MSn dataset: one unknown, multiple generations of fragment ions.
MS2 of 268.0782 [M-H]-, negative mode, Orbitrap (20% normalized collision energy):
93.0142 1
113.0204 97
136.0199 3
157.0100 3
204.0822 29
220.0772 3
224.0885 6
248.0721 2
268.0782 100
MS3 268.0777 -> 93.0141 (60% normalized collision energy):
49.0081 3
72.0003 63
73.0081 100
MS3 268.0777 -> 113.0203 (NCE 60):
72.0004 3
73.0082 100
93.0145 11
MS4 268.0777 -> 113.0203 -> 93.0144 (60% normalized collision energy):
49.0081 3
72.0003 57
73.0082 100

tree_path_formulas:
C13H12F2NO3- -(C7H10FNO3)-> C6H2F-
C13H12F2NO3- -(C7H9NO3)-> C6H3F2- -(FH)-> C6H2F-
formula	C13H13F2NO3
smiles	O=C(NC1(C(=O)O)CCCC1)c1cc(F)ccc1F
